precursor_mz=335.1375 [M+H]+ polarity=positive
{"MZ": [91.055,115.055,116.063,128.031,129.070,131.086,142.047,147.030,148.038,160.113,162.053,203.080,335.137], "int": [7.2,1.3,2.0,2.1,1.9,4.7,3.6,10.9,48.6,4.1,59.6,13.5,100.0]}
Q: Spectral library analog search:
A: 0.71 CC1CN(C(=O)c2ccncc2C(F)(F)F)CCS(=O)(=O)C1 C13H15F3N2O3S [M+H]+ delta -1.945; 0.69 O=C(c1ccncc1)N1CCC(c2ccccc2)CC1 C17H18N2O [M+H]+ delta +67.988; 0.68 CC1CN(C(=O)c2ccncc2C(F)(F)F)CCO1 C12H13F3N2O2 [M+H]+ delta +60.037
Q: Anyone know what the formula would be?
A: C18H17F3N2O
Q: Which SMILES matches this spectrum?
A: c1cccc(C2CC(N(C)C(=O)c3ccncc3C(F)(F)F)C2)c1
Q: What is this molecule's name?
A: N-methyl-N-(3-phenylcyclobutyl)-3-(trifluoromethyl)pyridine-4-carboxamide
Q: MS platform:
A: Bruker timsTOF Pro 2
Q: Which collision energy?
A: stepped 20/40/60 eV
Q: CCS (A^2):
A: 182.6
